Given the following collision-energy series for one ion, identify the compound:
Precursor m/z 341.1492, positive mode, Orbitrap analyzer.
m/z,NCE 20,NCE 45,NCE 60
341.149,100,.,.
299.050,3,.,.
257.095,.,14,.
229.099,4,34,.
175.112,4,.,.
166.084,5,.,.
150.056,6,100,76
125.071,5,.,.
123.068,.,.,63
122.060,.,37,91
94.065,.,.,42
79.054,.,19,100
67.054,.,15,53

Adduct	[M+H]+
Formula	C19H20N2O4
Smiles	c1c(C(=O)Nc2ccc3c(c2)OC2(CCCC2)O3)cc(CC)[nH]c1=O
